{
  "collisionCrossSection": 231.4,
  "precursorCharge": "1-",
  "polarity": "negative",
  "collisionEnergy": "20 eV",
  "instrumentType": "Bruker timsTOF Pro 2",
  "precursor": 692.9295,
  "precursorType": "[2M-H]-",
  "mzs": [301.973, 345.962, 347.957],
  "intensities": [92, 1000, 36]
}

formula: C12H10ClNO5S2
smiles: Cc1cc(Cl)cc(NS(=O)(=O)c2csc(C(=O)O)c2)c1O
